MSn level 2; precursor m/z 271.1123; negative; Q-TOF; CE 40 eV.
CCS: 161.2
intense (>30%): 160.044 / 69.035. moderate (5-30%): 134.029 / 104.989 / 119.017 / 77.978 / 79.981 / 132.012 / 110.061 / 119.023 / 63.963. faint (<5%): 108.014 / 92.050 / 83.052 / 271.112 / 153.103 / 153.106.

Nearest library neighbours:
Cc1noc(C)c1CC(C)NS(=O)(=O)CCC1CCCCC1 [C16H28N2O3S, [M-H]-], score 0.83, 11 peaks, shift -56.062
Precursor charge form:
[M-H]-
Molecular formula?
C12H20N2O3S
Annotate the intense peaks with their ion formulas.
160.044 C6H10NO2S-; 134.029 C4H8NO2S-; 132.012 C4H6NO2S-; 119.017 C4H7O2S-; 110.061 C6H8NO-; 104.989 C2H3NO2S-; 79.981 H2NO2S-; 77.978 CH2O2S-
Please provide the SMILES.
Cc1noc(C)c1CC(C)NS(=O)(=O)C1CCC1
